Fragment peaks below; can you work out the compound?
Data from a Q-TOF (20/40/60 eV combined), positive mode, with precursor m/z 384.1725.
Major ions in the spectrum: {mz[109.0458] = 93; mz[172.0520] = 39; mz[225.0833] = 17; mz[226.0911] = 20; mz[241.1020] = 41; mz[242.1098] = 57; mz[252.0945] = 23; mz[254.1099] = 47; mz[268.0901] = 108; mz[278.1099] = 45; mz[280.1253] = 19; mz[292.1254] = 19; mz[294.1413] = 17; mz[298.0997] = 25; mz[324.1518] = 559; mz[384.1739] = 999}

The [M+H]+ assignment implies a neutral mass of 384.1725 - 1.0073 = 383.1652 Da.
Of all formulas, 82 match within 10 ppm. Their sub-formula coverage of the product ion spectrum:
C14H22FN9OS 0.0 ppm, 98%
C18H23F2N3O4 -1.1 ppm, 96%
C21H22FN3O3 +1.8 ppm, 100%
C12H27FN7O2PS -4.3 ppm, 98%
C15H23FN7O2P +4.5 ppm, 100%
Rather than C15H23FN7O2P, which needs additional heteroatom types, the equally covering C21H22FN3O3 is selected (+1.8 ppm, RDBE 12).
Diagnostic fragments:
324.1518 C19H19FN3O+, loss of C2H4O2
278.1099 C17H13FN3+, loss of C4H10O3
268.0901 C15H11FN3O+, loss of C6H12O2
254.1099 C15H13FN3+, loss of C6H10O3
242.1098 C14H13FN3+, loss of C7H10O3
109.0458 C7H6F+, loss of C14H17N3O3; fluorobenzyl
Suggested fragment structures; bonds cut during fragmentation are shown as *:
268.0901 *C(=O)Nc1ccc2[nH]c(Cc3ccccc3F)nc2c1
242.1098 *Nc1ccc2[nH]c(Cc3ccccc3F)nc2c1
109.0458 *Cc1ccccc1F
Solution: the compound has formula C21H22FN3O3 and SMILES COC(C(=O)Nc1ccc2[nH]c(Cc3ccccc3F)nc2c1)C1CCOC1.
